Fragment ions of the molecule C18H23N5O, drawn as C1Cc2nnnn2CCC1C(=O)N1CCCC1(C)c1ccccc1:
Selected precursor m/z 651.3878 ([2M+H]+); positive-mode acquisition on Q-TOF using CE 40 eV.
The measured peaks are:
m/z 326.1974 / 1000 C18H24N5O+; 112.0758 / 142 C6H10NO+; 145.1025 / 60 C11H13+; 298.1870 / 34; 105.0725 / 32; 283.1779 / 22.
